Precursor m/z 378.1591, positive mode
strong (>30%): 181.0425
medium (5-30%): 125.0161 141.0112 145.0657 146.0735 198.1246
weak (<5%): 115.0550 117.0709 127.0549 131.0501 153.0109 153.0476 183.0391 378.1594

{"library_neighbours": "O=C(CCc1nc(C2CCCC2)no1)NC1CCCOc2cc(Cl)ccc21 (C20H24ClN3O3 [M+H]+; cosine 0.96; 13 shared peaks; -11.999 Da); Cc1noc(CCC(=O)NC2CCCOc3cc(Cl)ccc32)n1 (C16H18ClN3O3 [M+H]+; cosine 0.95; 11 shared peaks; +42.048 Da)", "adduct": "[M+H]+", "neutral_mass": "377.1506", "candidate_formulas": "C14H27ClF3N3OS (+0.7 ppm), C14H21F2N5O5 (+2.0 ppm), C19H24ClN3O3 (+3.2 ppm), C15H30Cl2FNO4 (-4.7 ppm), C15H28ClF3NO2P (+5.3 ppm); 94 CHNOPSFCl formulas within 10 ppm", "formula": "C19H24ClN3O3", "fragments": "181.0425 C10H10ClO+, 145.0657 C10H9O+, 125.0161 C7H6Cl+", "smiles": "CC(C)(C)c1noc(CCC(=O)NC2CCCOc3cc(Cl)ccc32)n1", "instrument": "Bruker timsTOF Pro 2", "collision_energy": "20/40/60 eV combined", "ccs": "198.0"}
